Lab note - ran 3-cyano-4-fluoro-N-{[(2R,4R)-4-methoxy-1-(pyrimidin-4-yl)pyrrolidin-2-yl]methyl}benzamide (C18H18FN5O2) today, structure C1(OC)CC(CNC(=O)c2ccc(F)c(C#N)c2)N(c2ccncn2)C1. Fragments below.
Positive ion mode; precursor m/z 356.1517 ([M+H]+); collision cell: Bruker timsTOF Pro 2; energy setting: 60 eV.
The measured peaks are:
[160.088,26] [148.032,28] [148.020,100](C8H3FNO+) [146.073,10] [137.059,33] [136.052,9] [134.072,11] [133.077,10] [120.057,94] [120.025,39](C7H3FN+) [110.048,12] [108.057,32] [100.019,9](C7H2N+) [82.066,9](C5H8N+) [81.045,9] [80.038,23]
